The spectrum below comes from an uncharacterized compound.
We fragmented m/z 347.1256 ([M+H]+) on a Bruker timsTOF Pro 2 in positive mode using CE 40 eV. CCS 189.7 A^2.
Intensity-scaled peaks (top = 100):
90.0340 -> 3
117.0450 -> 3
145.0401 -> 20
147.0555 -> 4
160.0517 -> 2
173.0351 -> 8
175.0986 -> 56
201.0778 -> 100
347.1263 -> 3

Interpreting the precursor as [M+H]+ gives M = 347.1256 - 1.0073, i.e. 346.1183 Da.
With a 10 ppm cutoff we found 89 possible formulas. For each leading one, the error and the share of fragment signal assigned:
C13H17F3N6S -1.2 ppm, 100%
C12H20Cl2N8 -1.4 ppm, 100%
C18H14N6O2 +1.4 ppm, 100%
C15H15FN6O3 -1.9 ppm, 100%
C13H15ClN10 +3.9 ppm, 100%
Coverage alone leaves C18H14N6O2 and C12H20Cl2N8 tied. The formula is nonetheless C18H14N6O2 (+1.4 ppm, RDBE 15).
The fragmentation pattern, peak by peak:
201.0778 C10H9N4O+, loss of C8H6N2O
175.0986 C9H11N4+, loss of C9H4N2O2
173.0351 C9H5N2O2+, loss of C9H10N4
147.0555 C8H7N2O+, loss of C10H8N4O
145.0401 C8H5N2O+, loss of C10H10N4O
These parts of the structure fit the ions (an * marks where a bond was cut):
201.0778 *C(=O)Nc1cccc(-c2nncn2C)c1
175.0986 *Nc1cccc(-c2nncn2C)c1
173.0351 *C(=O)c1n[nH]c(=O)c2ccccc12
147.0555 *c1n[nH]c(=O)c2ccccc12
The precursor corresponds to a C18H14N6O2 species with structure Cn1cnnc1-c1cccc(NC(=O)c2n[nH]c(=O)c3ccccc23)c1.
